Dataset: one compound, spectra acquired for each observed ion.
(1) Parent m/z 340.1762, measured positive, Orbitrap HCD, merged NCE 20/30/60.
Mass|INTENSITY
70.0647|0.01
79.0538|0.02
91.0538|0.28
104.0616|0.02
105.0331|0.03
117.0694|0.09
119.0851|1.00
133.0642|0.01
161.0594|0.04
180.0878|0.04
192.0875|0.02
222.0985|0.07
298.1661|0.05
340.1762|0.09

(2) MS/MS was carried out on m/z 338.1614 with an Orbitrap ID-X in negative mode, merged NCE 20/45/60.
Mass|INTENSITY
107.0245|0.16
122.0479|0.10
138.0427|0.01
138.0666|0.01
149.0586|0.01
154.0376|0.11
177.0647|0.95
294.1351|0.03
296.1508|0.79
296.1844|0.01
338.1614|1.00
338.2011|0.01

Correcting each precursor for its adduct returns 339.1689 from 340.1762 as [M+H]+; 339.1687 from 338.1614 as [M-H]-.
Assigned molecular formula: C18H21N5O2. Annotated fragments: from the [M+H]+ precursor, 298.1661 C16H20N5O+, 222.0985 C9H12N5O2+, 119.0851 C9H11+, 117.0694 C9H9+, 91.0538 C7H7+. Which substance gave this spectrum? N-{5,6-DIMETHYL-7-OXO-4H,7H-[1,2,4]TRIAZOLO[1,5-A]PYRIMIDIN-2-YL}-N-[(4-ETHYLPHENYL)METHYL]ACETAMIDE. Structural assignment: CCc1ccc(CN(C(C)=O)c2nc3nc(C)c(C)c(=O)n3[nH]2)cc1.
